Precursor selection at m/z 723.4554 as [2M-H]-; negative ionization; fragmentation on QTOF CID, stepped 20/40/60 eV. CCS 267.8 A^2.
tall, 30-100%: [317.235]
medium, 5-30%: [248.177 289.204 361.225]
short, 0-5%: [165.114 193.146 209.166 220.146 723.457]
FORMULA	C19H30N4O3
FRAGMENTS	361.225 C19H29N4O3-, 317.235 C18H29N4O-, 289.204 C16H25N4O-
SMILES	CCn1ccnc1CN1CCN(C(=O)C2(C(=O)O)CCCCCC2)CC1
